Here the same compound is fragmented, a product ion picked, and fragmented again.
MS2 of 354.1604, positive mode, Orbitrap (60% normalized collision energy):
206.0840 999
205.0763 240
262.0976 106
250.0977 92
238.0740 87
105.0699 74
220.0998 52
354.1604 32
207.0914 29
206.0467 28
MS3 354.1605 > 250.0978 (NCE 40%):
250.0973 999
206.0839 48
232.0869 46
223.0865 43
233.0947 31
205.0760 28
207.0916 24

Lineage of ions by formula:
C23H20N3O+ -(C8H8)-> C15H12N3O+
{"adduct": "[M+H]+", "formula": "C23H19N3O", "class": "Quinoline carboxamides", "smiles": "O=C(NCCc1ccccc1)c1cc(-c2cccnc2)nc2ccccc12", "name": "N-(2-phenylethyl)-2-(pyridin-3-yl)quinoline-4-carboxamide"}
